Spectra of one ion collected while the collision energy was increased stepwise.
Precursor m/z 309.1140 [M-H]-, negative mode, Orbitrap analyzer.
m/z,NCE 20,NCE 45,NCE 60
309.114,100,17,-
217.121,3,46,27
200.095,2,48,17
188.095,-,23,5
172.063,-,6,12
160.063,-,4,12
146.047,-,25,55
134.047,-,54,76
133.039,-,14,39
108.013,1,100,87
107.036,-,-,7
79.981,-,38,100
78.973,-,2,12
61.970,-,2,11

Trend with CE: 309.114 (C12H17N6O2S-) dominant early, 79.981 (H2NO2S-) dominant late.
1. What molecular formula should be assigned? C12H18N6O2S
2. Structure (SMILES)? CCS(=O)(=O)NC1CCN(c2ncnc3nc[nH]c23)CC1
